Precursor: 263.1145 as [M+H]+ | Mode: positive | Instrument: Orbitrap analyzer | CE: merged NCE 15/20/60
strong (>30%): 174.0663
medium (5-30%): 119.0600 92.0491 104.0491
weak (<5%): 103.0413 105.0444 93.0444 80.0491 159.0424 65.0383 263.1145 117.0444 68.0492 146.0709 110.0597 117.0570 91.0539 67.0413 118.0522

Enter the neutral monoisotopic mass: 262.1066. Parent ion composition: C12H15N4O3+. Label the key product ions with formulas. 174.0663 C9H8N3O+; 93.0444 C5H5N2+. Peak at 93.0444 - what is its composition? C5H5N2+. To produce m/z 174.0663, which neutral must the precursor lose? C3H7NO2. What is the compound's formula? C12H14N4O3. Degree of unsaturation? 8. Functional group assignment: carboxylic acid; amide; pyrazole. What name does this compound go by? (2R)-2-{[1-methyl-5-(1H-pyrrol-1-yl)-1H-pyrazol-4-yl]formamido}propanoic acid. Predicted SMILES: CC(NC(=O)c1cnn(C)c1-n1cccc1)C(=O)O.
